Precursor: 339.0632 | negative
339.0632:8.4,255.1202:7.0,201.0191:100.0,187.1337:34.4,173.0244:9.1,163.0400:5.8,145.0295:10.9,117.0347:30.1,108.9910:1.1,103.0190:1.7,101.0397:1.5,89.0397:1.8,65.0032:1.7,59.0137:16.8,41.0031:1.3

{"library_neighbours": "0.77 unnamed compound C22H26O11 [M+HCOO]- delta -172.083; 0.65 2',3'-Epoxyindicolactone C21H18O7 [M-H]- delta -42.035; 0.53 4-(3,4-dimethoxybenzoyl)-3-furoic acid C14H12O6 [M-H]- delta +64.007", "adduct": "[M+Cl]-", "formula": "C16H16O6", "fragments": "201.0191 C11H5O4-; 173.0244 C10H5O3-; 59.0137 C2H3O2-", "class": "Phenylpropanoids and polyketides / Coumarins and derivatives", "name": "Oxypeucedanin", "smiles": "o1c(=O)ccc2c(OCC(O)C(C)(C)O)c3ccoc3cc12", "main_family": "Apiaceae", "instrument": "Orbitrap ID-X, MSn scans merged into one pseudo-MS2", "collision_energy": "stepped or merged NCE 15/20/40/60"}
